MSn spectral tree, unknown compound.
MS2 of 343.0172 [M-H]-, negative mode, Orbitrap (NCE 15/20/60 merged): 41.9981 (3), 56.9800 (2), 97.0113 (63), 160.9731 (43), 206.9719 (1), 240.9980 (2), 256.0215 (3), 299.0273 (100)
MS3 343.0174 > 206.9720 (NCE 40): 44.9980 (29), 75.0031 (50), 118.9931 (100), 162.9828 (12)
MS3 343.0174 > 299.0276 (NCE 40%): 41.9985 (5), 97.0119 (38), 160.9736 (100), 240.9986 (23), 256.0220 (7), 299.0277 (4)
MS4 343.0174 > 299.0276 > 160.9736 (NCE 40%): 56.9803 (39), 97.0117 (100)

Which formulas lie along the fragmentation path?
C11H11N4O5S2- -(CO2)-> C10H11N4O3S2- -(C5H6N4O)-> C5H5O2S2-
1. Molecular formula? C11H12N4O5S2
2. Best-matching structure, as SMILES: Cc1cc(S(=O)(=O)Nc2cnn(CC(N)=O)c2)sc1C(=O)O
